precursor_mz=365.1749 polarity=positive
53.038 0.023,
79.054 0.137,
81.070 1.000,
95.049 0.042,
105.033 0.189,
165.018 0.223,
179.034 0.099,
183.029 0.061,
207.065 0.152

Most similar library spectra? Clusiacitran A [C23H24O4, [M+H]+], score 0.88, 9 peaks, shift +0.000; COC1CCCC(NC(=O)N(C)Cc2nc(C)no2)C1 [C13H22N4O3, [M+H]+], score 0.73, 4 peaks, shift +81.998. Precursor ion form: [M+H]+. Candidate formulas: C23H24O4 (+0.5 ppm), C11H25ClN10S (+0.9 ppm), C11H27F2N4O5P (-3.0 ppm), C16H21FN6O3 (+4.7 ppm); 34 CHNOPSFCl formulas within 5 ppm. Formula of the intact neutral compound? C23H24O4. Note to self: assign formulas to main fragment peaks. 105.033 C7H5O+, 81.070 C6H9+, 79.054 C6H7+. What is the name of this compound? Clusiacyclol A. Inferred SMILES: CC12CCC3C1C(c1c(cc(O)c(C(=O)c4ccccc4)c1O)O2)C3(C)C. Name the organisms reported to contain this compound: Clusia multiflora. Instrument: Orbitrap ID-X. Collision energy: 60% (normalized).
